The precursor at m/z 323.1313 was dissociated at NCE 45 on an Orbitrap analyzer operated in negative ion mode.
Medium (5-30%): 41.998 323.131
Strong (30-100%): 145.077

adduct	[M-H]-
formula	C18H17FN4O
precursor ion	C18H16FN4O-
diagnostic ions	41.998 = cyanate
groups	aniline nitrogen, benzene ring, aryl fluoride
smiles	Cc1cccc(Nc2nc(=O)c(Cc3ccc(F)cc3)n[nH]2)c1C
